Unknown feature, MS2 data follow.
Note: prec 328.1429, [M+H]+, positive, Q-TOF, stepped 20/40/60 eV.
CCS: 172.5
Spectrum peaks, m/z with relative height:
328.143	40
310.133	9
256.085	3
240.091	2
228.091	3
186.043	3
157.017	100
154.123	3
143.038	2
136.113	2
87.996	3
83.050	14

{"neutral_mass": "327.1350", "neutral_losses": "H2O (water) to 310.133", "formula": "C15H22ClN3O3", "groups": "amide; morpholine; pyrazole; aryl chloride", "smiles": "Cc1c(Cl)c(C(=O)N2CC(C)(C)OC3(CCOC3)C2)nn1C"}
